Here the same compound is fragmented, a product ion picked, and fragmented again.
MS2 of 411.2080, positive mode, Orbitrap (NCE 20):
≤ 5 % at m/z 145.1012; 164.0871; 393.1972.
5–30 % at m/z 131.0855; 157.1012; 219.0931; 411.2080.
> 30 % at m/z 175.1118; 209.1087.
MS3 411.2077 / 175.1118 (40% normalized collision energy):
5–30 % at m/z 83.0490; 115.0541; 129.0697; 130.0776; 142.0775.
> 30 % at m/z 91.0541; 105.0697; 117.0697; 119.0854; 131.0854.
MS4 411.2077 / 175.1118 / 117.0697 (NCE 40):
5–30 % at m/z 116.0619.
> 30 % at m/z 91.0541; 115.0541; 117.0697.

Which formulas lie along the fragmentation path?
C24H28FN2O3+, minus C12H13FN2O2 gives C12H15O+, minus C3H6O gives C9H9+
Which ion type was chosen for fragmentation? [M+H]+
Elemental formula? C24H27FN2O3
Best-matching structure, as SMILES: N(C(=O)C1(c2ccccc2C)CCOCC1)C1CCCN(c2ccccc2F)C1=O
